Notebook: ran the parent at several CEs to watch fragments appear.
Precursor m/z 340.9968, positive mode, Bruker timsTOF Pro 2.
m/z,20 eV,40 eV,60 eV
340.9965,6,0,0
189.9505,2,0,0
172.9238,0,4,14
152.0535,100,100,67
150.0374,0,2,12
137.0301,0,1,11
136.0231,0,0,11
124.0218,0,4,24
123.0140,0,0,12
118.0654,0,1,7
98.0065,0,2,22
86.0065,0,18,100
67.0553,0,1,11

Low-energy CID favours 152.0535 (C8H10NS+), whereas high-energy CID favours 86.0065 (C3H4NS+).
adduct	[M+H]+
fragments	172.9238 C5H2BrO2+; 152.0535 C8H10NS+; 150.0374 C8H8NS+; 137.0301 C7H7NS+; 136.0231 C7H6NS+; 124.0218 C6H6NS+; 123.0140 C6H5NS+; 98.0065 C4H4NS+
formula	C13H13BrN2O2S
smiles	O=C(NC1(c2nccs2)CCCC1)c1ccc(Br)o1
name	5-bromo-N-[1-(1,3-thiazol-2-yl)cyclopentyl]furan-2-carboxamide
